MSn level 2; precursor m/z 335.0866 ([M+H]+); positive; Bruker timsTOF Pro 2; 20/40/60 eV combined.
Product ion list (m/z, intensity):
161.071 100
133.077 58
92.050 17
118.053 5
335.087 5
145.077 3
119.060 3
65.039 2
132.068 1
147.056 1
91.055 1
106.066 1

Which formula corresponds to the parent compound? C16H15FN2O3S. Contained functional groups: lactam, aniline nitrogen, sulfonamide, benzene ring, aryl fluoride. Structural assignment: Cc1cc(S(=O)(=O)N2CC(=O)N(C)c3ccccc32)ccc1F.
